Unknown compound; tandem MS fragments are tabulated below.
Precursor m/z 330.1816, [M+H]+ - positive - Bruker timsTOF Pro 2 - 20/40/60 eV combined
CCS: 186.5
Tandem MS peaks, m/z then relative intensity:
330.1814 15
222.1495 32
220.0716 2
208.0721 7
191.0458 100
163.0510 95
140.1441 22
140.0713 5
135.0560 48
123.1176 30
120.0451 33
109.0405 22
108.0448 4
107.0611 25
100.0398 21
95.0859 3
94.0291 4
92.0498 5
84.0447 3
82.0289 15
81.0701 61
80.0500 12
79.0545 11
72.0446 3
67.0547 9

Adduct [M+H]+ -> M = 330.1816 - 1.0073 = 329.1743 Da
Accurate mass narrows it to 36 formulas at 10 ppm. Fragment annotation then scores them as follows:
C18H23N3O3 +1.2 ppm, 100%
C15H24FN3O4 -2.3 ppm, 64%
C13H24ClN7O +3.8 ppm, 96%
C12H24N7O2P +4.3 ppm, 100%
C11H20FN9O2 +5.8 ppm, 82%
Rather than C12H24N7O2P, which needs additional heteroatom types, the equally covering C18H23N3O3 is selected (+1.2 ppm, RDBE 9).
Reading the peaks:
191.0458 C9H7N2O3+, loss of C9H17N
163.0510 C8H7N2O2+, loss of C10H17NO
135.0560 C7H7N2O+, loss of C11H17NO2
123.1176 C9H15+, loss of C9H9N3O3
81.0701 C6H9+, loss of C12H15N3O3
Fragment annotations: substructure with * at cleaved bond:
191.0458 *C(=O)CCc1nc(-c2ccoc2)no1
163.0510 *CCc1nc(-c2ccoc2)no1
123.1176 *C1CC1C1CCCCC1
81.0701 *C1CCCCC1
Verdict: c1(CCC(=O)NC2CC2C2CCCCC2)nc(-c2ccoc2)no1 (formula C18H23N3O3).
